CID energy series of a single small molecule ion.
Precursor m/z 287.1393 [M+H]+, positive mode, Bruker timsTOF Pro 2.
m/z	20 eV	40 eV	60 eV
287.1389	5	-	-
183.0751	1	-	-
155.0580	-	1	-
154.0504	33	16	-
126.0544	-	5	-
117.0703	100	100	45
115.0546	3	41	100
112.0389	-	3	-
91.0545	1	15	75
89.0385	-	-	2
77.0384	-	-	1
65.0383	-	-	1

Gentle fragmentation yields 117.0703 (C9H9+) as the main ion, while stronger fragmentation makes 115.0546 (C9H7+) the main ion.
FRAGMENTS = 154.0504 C7H8NO3+, 117.0703 C9H9+, 115.0546 C9H7+, 91.0545 C7H7+
FORMULA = C16H18N2O3
SMILES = O=C(CCN1C(=O)CCC1=O)NCC=Cc1ccccc1
